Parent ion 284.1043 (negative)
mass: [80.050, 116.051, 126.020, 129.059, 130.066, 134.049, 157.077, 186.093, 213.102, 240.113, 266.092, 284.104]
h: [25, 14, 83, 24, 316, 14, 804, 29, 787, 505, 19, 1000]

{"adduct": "[M-H]-", "formula": "C15H15N3O3", "neutral_losses": "CO2 (carbon dioxide) to 240.113", "smiles": "Cc1ccccc1-n1cc(C(=O)NC2(C(=O)O)CC2)cn1", "name": "1-[1-(2-methylphenyl)-1H-pyrazole-4-amido]cyclopropane-1-carboxylic acid", "instrument": "Bruker timsTOF Pro 2", "collision_energy": "20 eV", "ccs": "177.0"}
